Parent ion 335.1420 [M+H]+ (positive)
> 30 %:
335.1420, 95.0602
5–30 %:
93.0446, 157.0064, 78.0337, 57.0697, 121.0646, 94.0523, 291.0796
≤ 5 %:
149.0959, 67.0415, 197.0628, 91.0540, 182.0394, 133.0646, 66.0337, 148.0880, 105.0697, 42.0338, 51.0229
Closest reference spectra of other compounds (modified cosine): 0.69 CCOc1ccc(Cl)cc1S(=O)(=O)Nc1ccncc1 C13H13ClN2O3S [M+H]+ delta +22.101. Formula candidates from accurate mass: C20H18F4 (+0.8 ppm), C17H22N2O3S (-1.2 ppm), C12H23ClN6OS (+1.4 ppm), C12H22F4N2O2S (+2.7 ppm), C14H23FN2O4S (-4.6 ppm); 33 CHNOPSFCl formulas within 5 ppm. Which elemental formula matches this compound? C17H22N2O3S. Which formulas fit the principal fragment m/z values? 157.0064 C5H5N2O2S+, 95.0602 C5H7N2+, 93.0446 C5H5N2+, 78.0337 C5H4N+, 57.0697 C4H9+. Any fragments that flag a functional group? 57.0697 = butyl cation. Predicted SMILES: CCOc1ccc(C(C)(C)C)cc1S(=O)(=O)Nc1ccncc1. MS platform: Orbitrap ID-X, MSn scans merged into one pseudo-MS2. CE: stepped or merged NCE 20/40/45/60.
